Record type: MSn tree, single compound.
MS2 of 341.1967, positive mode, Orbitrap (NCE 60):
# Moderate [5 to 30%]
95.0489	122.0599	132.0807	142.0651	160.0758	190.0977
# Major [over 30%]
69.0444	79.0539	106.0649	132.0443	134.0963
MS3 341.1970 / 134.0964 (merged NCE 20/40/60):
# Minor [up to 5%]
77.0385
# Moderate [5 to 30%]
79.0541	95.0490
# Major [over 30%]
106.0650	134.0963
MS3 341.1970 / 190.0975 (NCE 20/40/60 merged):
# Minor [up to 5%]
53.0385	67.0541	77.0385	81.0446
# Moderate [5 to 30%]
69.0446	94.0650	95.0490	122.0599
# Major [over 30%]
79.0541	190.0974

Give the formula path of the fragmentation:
C19H25N4O2+, minus C10H13N3O2 gives C9H12N+
C19H25N4O2+, minus C9H13NO gives C10H12N3O+
Question: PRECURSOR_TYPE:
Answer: [M+H]+
Question: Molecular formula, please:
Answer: C19H24N4O2
Question: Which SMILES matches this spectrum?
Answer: O=C(NC1CC(Cn2cccn2)CC1O)N1CCCc2ccccc21
